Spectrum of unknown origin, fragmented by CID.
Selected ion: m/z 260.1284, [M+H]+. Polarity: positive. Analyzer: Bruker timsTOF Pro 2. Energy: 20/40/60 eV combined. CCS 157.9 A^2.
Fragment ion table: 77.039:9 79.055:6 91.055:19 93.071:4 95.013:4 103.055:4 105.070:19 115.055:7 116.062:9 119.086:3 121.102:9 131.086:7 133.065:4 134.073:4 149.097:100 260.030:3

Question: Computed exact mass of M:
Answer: 259.1208
Question: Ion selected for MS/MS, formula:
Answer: C15H18NO3+
Question: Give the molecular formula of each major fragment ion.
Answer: 149.097 C10H13O+, 121.102 C9H13+, 116.062 C9H8+, 105.070 C8H9+, 91.055 C7H7+
Question: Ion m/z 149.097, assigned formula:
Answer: C10H13O+
Question: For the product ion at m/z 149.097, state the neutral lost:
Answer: C5H5NO2
Question: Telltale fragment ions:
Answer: 91.055 = benzyl/tropylium, 77.039 = phenyl
Question: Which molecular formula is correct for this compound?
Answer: C15H17NO3
Question: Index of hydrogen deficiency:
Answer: 8
Question: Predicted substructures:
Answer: amide, phenol, benzene ring, furan
Question: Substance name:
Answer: N-[2-(4-hydroxy-3,5-dimethylphenyl)ethyl]furan-2-carboxamide
Question: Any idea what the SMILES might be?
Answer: C(Cc1cc(C)c(O)c(C)c1)NC(=O)c1ccco1
